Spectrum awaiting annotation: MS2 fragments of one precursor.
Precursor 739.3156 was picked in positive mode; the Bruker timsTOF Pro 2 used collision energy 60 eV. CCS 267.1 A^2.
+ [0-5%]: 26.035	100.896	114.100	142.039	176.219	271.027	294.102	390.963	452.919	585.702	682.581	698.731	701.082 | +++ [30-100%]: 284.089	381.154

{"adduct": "[2M+Na]+", "neutral_mass": "358.1641", "precursor_ion": "C36H44N8NaO8+", "formula": "C18H22N4O4", "rdbe": "10", "groups": "amide, alcohol, benzene ring, piperidine", "name": "1-(2,3-dihydro-1,4-benzodioxine-6-carbonyl)-3-[(4-methyl-4H-1,2,4-triazol-3-yl)methyl]piperidin-3-ol", "smiles": "Cn1cnnc1CC1(O)CCCN(C(=O)c2ccc3c(c2)OCCO3)C1"}
